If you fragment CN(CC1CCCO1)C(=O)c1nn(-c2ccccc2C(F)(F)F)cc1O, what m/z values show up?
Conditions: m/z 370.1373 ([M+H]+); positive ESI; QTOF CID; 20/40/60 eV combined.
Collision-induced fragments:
MZ,norm. int.
85.065,3
98.097,3
116.108,14
127.036,5
145.027,4
152.032,14
172.038,4
255.039,92
286.080,9
370.138,100
CCS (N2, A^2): 173.7
